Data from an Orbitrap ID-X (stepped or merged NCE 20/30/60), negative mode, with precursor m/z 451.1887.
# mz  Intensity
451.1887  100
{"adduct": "[M+Cl]-", "formula": "C24H32O6"}
